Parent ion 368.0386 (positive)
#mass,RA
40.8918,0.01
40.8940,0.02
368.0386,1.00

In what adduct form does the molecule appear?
[M+H]+
Candidate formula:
C18H14BrN3O
Instrument:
Orbitrap ID-X
Which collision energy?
NCE 20
